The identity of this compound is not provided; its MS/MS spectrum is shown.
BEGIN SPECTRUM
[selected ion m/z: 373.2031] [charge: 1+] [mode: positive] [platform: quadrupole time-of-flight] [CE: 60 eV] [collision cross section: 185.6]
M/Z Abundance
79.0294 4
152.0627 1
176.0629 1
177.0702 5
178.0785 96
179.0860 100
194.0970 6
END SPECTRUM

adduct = [M+H]+
neutral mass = 372.1950
precursor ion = C23H25N4O+
fragments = 194.0970 C14H12N+, 179.0860 C14H11+, 178.0785 C14H10+, 177.0702 C14H9+, 79.0294 C4H3N2+
formula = C23H24N4O
rdbe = 14
groups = amide; tertiary amine; benzene ring; pyrrolidine
smiles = O=C(NCc1ccccc1-c1ccc(CN2CCCC2)cc1)c1cnccn1
